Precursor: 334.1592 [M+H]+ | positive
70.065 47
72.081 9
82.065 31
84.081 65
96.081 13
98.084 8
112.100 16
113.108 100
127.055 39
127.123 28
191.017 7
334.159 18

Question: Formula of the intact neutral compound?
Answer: C17H23N3O2S
Question: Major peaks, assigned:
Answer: 127.123 C7H15N2+, 127.055 C10H7+, 113.108 C6H13N2+, 112.100 C6H12N2+, 96.081 C6H10N+, 84.081 C5H10N+, 82.065 C5H8N+, 70.065 C4H8N+
Question: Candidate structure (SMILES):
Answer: CN1CCN(C)C(CNS(=O)(=O)c2cccc3ccccc23)C1
Question: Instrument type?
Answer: Bruker timsTOF Pro 2
Question: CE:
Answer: 40 eV
Question: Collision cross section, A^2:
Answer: 176.5
